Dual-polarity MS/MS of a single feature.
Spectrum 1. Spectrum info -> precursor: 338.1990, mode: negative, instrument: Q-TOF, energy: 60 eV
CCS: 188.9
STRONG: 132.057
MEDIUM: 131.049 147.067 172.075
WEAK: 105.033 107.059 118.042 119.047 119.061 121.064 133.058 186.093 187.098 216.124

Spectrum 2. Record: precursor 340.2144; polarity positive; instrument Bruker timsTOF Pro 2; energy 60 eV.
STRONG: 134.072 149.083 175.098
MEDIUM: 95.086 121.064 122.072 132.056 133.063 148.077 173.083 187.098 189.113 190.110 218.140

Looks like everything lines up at 339.2063 from 338.1990 as [M-H]-, 339.2071 from 340.2144 as [M+H]+ neutral.
{"formula": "C19H25N5O", "fragments": "from the [M-H]- precursor, 216.124 C11H14N5-; 147.067 C7H7N4-; 132.057 C7H6N3-; 131.049 C9H7O-", "smiles": "C1(C(=O)N2CCC(Nc3ccc4nc(C)cn4n3)C2)CC12CCCC2", "name": "N-{2-methylimidazo[1,2-b]pyridazin-6-yl}-1-{spiro[2.4]heptane-1-carbonyl}pyrrolidin-3-amine"}
